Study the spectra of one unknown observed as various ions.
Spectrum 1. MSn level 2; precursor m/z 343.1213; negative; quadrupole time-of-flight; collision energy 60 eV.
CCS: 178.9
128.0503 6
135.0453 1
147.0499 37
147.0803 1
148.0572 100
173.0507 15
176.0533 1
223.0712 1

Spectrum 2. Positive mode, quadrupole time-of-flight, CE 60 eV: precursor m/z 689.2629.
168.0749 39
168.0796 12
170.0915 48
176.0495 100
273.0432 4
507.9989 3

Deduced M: 344.1286 from 343.1213 as [M-H]-, 344.1278 from 689.2629 as [2M+H]+.
What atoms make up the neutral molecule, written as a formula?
C17H17FN4O3
Exercise: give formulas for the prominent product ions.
from the [M-H]- precursor, 173.0507 C10H6FN2-, 148.0572 C9H7FN-, 128.0503 C9H6N-
Molecular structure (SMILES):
Cc1nnc(C2CN(C(=O)c3cc4c(C)cc(F)cc4[nH]3)CCO2)o1
